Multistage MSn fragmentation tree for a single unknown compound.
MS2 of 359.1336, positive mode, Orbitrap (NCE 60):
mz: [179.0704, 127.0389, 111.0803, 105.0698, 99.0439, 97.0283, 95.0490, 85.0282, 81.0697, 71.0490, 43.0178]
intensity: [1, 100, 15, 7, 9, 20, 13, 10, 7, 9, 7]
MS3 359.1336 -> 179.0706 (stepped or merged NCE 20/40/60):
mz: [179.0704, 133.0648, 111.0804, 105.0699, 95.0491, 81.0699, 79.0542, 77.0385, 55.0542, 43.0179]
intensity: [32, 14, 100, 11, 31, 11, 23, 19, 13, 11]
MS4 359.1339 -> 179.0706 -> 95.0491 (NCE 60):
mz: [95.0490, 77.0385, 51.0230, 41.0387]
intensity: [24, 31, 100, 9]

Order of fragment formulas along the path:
C16H23O9+ -(C6H12O6)-> C10H11O3+ -(C4H4O2)-> C6H7O+
Q: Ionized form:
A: [M+H]+
Q: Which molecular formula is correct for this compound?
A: C16H22O9
Q: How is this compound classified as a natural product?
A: Terpenoids; Monoterpenoids
Q: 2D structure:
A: C=CC1C(OC2OC(CO)C(O)C(O)C2O)OC=C2C(=O)OCCC21
Q: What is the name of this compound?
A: Sweroside
